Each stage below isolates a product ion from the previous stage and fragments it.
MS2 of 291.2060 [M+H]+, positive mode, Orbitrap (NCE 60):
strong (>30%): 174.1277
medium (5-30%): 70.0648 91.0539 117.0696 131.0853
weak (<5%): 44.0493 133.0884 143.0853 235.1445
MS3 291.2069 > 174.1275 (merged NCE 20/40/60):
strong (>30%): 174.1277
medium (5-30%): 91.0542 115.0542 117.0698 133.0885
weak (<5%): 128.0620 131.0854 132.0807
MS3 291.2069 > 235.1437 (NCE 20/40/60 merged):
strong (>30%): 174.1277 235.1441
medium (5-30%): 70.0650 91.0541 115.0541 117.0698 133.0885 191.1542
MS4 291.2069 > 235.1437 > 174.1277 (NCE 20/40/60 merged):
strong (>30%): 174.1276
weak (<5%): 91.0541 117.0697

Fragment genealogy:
C17H27N2O2+ -(C5H11NO2)-> C12H16N+
C17H27N2O2+ -(C4H8)-> C13H19N2O2+ -(CH3NO2)-> C12H16N+
Question: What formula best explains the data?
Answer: C17H26N2O2
Question: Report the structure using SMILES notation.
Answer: CN1CC(NC(=O)OC(C)(C)C)CC(c2ccccc2)C1
